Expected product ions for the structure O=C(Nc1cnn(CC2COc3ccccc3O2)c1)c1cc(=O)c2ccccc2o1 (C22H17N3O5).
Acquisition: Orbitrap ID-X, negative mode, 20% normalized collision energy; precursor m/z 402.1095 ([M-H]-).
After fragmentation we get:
strong (>30%): 108.0198 145.0287 402.1088
medium (5-30%): 109.0289 256.0718
